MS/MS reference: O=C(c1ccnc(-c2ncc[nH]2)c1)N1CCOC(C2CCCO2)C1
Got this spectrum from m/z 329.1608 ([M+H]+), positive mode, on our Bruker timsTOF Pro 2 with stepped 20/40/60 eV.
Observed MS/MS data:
**intense, above 30% of base peak** 144.0568 [C8H6N3+], 329.1620 [C17H21N4O3+]
**moderate, 5-30%** 117.0457 [C7H5N2+], 172.0517 [C9H6N3O+], 190.0627
**faint, below 5%** 245.1037 [C12H13N4O2+]
CCS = 172.3
